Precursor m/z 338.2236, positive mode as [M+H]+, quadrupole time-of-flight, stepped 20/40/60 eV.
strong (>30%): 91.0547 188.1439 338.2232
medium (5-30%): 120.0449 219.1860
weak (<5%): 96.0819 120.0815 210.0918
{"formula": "C21H27N3O", "smiles": "CC1CN(Cc2ccccc2)CCC1N(C)C(=O)Cc1cccnc1"}
